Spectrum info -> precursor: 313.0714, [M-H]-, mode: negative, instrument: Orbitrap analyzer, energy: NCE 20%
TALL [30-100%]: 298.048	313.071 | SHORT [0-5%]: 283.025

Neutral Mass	314.0790
Formula	C17H14O6
Fragments	298.048 C16H10O6-, 283.025 C15H7O6-
Neutral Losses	CH3 (a methyl radical) to 298.048
Groups	phenol; methoxy; benzene ring
Smiles	COc1cc(O)c2c(=O)c(OC)c(-c3ccc(O)cc3)oc2c1
Name	Kumatakenin
Reported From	Glycyrrhiza glabra, Chiliadenus iphionoides, Glycyrrhiza aspera and others
